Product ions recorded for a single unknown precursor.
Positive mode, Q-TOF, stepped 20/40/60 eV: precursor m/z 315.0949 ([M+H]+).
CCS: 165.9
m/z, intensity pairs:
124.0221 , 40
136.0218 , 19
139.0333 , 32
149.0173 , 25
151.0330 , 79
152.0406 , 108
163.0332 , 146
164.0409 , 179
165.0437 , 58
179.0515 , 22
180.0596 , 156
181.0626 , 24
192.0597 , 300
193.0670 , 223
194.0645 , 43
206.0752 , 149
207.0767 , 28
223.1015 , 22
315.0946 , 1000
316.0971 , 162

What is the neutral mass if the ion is [M+H]+? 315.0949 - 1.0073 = 314.0876 Da.
65 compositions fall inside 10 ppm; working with C12H18N4O2S2 (+1.6 ppm; RDBE 6).
MS2 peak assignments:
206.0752 C10H12N3S+, loss of C2H7NO2S
192.0597 C9H10N3S+, loss of C3H9NO2S
180.0596 C8H10N3S+, loss of C4H9NO2S
164.0409 C8H8N2S+, loss of C4H11N2O2S
163.0332 C8H7N2S+, loss of C4H12N2O2S
151.0330 C7H7N2S+, loss of C5H12N2O2S
Fragments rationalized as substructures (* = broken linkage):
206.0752 *CCNc1nc(C)nc2scc(C)c12
192.0597 *CNc1nc(C)nc2scc(C)c12
180.0596 *Nc1nc(C)nc2scc(C)c12
164.0409 *c1nc(C)nc2scc(C)c12
What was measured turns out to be CCS(=O)(=O)NCCNc1nc(C)nc2scc(C)c12, i.e. C12H18N4O2S2.
